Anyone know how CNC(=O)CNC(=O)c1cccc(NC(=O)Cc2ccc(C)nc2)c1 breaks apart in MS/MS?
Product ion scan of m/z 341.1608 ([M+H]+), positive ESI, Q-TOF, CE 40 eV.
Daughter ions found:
106.0655|111; 107.0731|52; 170.0971|49; 183.0685|78; 197.1084|97; 198.0928|279; 225.1033|242; 253.0979|999
